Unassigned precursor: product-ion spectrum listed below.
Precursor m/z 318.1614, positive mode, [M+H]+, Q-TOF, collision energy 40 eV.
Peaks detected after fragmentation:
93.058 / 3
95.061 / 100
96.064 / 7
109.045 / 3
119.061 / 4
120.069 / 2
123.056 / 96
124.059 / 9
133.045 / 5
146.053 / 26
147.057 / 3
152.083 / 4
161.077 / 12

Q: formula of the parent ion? C17H21FN3O2+. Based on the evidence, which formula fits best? C17H20FN3O2. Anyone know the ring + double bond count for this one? 9. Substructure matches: amide, benzene ring, pyrazole, aryl fluoride. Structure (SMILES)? Cc1cc(CC(=O)NCC2CCOC2c2ccc(F)cc2)n[nH]1.
